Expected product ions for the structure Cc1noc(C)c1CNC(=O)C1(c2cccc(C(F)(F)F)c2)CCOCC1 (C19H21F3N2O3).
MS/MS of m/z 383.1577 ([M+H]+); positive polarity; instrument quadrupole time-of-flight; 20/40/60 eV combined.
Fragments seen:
m/z              интенсивность
383.158          532
363.151          64
229.084          531
199.074          311
185.058          105
179.067          92
173.058          91
159.042          293
110.061          999
98.060           598
